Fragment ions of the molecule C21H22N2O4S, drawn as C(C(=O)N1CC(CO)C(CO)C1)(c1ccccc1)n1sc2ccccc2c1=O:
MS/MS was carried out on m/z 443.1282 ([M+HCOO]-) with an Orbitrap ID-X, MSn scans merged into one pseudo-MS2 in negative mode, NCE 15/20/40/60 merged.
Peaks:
44.998 5
80.050 5 C5H6N-
109.012 3
152.017 2 C7H6NOS-
192.082 3 C14H10N-
196.035 2
213.038 7
223.046 3 C14H9NS-
224.054 7 C14H10NS-
240.048 3 C14H10NOS-
266.086 3
397.123 100 C21H21N2O4S-
